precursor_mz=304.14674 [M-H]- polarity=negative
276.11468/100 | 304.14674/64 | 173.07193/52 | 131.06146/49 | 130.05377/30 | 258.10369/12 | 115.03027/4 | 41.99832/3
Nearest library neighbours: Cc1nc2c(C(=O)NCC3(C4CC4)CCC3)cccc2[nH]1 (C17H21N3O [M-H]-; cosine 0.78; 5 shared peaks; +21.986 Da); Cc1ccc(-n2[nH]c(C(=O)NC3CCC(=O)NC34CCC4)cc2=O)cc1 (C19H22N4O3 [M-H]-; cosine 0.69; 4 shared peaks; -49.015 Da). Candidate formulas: C16H20FN3O2 (+0.2 ppm), C13H24ClF4N (+2.2 ppm), C11H21ClFN7 (+3.0 ppm), C19H19N3O (+3.9 ppm); 12 CHNOPSFCl formulas within 5 ppm. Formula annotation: C19H19N3O. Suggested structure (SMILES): Cc1nc2c(C(=O)NC3(c4ccccc4)CCC3)cccc2[nH]1. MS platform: Orbitrap ID-X, MSn scans merged into one pseudo-MS2. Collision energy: merged NCE 20/30/40/60.
